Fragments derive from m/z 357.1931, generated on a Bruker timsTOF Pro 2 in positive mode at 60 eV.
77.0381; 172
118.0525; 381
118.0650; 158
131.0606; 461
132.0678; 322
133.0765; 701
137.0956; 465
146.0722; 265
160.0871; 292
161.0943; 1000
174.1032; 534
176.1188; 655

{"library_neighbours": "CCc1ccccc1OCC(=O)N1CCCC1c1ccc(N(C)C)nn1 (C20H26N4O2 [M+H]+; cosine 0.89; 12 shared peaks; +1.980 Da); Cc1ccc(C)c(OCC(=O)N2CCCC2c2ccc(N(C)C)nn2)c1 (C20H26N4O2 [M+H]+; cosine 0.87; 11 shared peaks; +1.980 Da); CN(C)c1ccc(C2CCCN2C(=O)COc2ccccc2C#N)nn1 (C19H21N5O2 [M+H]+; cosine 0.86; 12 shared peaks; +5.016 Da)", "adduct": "[M+H]+", "formula": "C19H24N4O3", "rdbe": "10", "name": "1-{2-[6-(dimethylamino)pyridazin-3-yl]pyrrolidin-1-yl}-2-(2-methoxyphenoxy)ethan-1-one", "smiles": "COc1ccccc1OCC(=O)N1CCCC1c1ccc(N(C)C)nn1"}
